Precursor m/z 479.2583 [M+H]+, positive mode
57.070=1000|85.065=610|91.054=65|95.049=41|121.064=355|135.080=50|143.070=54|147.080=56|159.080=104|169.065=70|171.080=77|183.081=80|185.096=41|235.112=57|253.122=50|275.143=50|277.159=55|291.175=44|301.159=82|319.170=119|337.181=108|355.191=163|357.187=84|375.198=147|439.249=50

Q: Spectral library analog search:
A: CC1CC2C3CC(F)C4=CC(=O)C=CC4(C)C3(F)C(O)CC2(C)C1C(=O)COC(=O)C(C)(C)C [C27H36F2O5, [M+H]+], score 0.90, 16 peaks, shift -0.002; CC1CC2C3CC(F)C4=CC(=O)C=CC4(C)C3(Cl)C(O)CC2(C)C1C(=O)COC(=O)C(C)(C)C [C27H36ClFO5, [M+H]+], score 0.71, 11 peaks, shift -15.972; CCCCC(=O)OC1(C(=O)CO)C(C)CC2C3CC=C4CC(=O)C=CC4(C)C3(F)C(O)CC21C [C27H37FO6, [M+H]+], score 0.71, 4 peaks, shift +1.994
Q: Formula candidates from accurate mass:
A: C27H35N4O2P (+2.6 ppm), C22H42ClF3O3S (+3.1 ppm), C21H38N2O10 (-3.4 ppm), C19H39N6O4PS (+4.0 ppm), C27H36F2O5 (-4.3 ppm); 88 CHNOPSFCl formulas within 5 ppm
Q: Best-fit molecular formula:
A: C27H36F2O5
Q: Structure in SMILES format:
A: CCCCC(=O)OCC(=O)C1C(C)CC2C3CC(F)C4=CC(=O)C=CC4(C)C3(F)C(O)CC21C
Q: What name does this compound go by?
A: diflucortolone valerate
Q: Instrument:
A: Orbitrap ID-X
Q: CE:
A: merged NCE 15/20/60
